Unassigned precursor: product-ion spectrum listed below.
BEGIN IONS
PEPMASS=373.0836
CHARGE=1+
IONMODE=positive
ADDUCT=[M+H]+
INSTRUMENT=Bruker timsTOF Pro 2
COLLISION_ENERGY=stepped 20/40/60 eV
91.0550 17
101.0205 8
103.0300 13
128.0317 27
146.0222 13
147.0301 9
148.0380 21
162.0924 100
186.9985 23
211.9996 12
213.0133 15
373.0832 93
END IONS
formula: C16H15F3N2O3S
smiles: C(F)(F)(F)c1ncccc1S(=O)(=O)N1CCOCC1c1ccccc1
